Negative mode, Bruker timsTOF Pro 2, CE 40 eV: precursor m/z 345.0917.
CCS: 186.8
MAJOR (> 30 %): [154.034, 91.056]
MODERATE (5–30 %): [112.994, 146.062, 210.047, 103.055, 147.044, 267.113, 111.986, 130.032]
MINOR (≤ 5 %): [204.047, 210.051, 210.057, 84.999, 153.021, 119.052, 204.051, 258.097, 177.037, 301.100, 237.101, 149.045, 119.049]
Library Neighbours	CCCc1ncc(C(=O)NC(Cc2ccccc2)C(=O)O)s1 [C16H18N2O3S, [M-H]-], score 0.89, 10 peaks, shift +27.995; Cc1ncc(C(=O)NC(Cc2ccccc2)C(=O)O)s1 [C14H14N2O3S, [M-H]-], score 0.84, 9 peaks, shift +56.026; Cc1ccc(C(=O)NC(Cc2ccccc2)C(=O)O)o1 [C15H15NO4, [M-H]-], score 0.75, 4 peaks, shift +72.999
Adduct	[M-H]-
Formula	C17H18N2O4S
Fragments	210.047 C9H10N2O2S-; 154.034 C7H8NOS-; 147.044 C9H7O2-; 146.062 C9H8NO-; 112.994 C4H3NOS-; 111.986 C4H2NOS-; 103.055 C8H7-; 91.056 C7H7-
Smiles	O=C(NC(Cc1ccccc1)C(=O)O)c1cnc(C2CCCO2)s1
Name	(2R)-2-{[2-(oxolan-2-yl)-1,3-thiazol-5-yl]formamido}-3-phenylpropanoic acid
